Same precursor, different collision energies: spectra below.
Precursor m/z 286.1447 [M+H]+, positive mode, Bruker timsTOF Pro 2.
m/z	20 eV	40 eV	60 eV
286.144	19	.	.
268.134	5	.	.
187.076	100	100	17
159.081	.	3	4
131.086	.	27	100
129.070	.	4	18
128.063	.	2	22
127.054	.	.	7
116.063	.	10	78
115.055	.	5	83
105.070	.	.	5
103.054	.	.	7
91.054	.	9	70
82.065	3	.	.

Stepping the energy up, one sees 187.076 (C12H11O2+) lose its lead to 131.086 (C10H11+).
Write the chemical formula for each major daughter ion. 187.076 C12H11O2+; 131.086 C10H11+; 129.070 C10H9+; 128.063 C10H8+; 116.063 C9H8+; 115.055 C9H7+. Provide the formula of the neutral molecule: C17H19NO3. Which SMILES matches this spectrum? C#CCC(CO)NC(=O)c1oc2c(C)ccc(C)c2c1C.
